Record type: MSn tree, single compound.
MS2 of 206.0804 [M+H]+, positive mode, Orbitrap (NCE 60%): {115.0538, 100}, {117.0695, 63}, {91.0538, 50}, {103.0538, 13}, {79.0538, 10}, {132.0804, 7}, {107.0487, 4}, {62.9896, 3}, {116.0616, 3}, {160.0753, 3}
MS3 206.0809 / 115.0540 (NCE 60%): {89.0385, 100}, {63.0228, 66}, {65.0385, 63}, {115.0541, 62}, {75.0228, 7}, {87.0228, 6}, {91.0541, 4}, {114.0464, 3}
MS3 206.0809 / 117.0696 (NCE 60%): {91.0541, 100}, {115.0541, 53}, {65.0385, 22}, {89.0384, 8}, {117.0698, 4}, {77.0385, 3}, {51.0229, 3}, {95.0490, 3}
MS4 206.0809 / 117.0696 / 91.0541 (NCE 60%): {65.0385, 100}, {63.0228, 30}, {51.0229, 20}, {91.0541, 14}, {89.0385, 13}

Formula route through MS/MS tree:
C11H12NO3+, minus C2H5NO3 gives C9H7+
C11H12NO3+, minus C2H3NO3 gives C9H9+, minus C2H2 gives C7H7+
1. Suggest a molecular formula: C11H11NO3
2. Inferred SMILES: O=C1CC(C(=O)O)(c2ccccc2)CN1
